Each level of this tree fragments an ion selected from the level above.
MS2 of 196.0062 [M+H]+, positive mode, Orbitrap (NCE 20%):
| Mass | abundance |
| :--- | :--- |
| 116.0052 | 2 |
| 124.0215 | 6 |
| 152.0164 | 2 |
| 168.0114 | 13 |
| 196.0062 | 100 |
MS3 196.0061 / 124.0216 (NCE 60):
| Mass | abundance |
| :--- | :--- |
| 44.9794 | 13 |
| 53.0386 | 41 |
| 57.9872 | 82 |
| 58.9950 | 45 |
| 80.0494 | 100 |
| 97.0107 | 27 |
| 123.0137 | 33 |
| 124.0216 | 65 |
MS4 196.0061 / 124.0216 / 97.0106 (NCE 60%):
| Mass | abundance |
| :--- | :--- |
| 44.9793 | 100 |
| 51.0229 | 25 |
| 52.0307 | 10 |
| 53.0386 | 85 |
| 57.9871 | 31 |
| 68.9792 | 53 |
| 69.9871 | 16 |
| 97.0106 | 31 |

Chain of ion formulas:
C8H6NO3S+, minus C2O3 gives C6H6NS+, minus CHN gives C5H5S+
Q: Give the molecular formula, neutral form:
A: C8H5NO3S
Q: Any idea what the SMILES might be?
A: O=C(O)c1cnc(-c2ccoc2)s1
